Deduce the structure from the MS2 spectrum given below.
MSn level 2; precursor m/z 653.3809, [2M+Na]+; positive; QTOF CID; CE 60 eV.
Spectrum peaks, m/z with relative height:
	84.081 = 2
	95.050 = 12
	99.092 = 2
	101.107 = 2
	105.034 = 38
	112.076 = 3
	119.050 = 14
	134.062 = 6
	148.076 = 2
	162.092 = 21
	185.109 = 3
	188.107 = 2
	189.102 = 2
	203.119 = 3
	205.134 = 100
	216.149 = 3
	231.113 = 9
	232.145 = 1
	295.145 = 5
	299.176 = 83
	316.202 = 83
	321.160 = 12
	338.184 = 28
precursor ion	C36H50N6NaO4+
fragments	338.184 C18H25N3NaO2+, 299.176 C18H23N2O2+, 231.113 C13H15N2O2+, 205.134 C12H17N2O+, 162.092 C10H12NO+, 119.050 C8H7O+, 105.034 C7H5O+, 95.050 C6H7O+
diagnostic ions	105.034 = benzoyl
formula	C18H25N3O2
rdbe	8
smiles	NC1CC(CC(=O)N2CCCN(C(=O)c3ccccc3)CC2)C1
